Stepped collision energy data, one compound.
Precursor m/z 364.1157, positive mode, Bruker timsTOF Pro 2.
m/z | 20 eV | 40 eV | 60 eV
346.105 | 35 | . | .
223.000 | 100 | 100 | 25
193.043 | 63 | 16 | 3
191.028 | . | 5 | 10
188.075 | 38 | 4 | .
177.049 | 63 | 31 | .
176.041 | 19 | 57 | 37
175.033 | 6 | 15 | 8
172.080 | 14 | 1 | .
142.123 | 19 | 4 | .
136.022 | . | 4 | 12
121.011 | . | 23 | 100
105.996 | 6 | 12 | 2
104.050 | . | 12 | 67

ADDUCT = [M+H]+
FRAGMENTS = 346.105 C17H20N3OS2+; 223.000 C9H7N2OS2+; 188.075 C8H14NO2S+; 177.049 C9H9N2S+; 176.041 C9H8N2S+; 175.033 C9H7N2S+; 172.080 C8H14NOS+; 142.123 C8H16NO+
FORMULA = C17H21N3O2S2
SMILES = O=C(CS(=O)Cc1nnc(-c2ccccc2)s1)NC1CCCCC1
